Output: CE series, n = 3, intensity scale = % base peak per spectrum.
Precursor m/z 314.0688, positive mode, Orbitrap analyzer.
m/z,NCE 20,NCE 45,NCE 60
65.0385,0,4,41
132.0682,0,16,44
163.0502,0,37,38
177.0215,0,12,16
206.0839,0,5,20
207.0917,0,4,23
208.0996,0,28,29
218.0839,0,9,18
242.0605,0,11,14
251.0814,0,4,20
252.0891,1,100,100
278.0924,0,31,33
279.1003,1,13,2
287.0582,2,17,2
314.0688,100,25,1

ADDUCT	[M+H]+
FRAGMENTS	279.1003 C16H13N3O2+, 278.0924 C16H12N3O2+, 218.0839 C15H10N2+, 177.0215 C9H6ClN2+
FORMULA	C16H12ClN3O2
CLASS	Azoles / Pyrazoles
SMILES	Nc1c(-c2ccc(Cl)cc2)cnn1-c1ccc(C(=O)O)cc1
